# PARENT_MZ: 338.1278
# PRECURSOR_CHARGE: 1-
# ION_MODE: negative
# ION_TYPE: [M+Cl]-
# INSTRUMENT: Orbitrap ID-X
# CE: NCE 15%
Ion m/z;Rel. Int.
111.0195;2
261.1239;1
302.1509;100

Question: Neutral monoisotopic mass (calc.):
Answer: 303.1583
Question: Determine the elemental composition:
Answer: C16H21N3O3
Question: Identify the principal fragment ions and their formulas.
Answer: 302.1509 C16H20N3O3-
Question: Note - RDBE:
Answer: 8
Question: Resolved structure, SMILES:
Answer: C(C)(C)(C)c1ccc(OC(C)C(=O)Nc2nonc2C)cc1
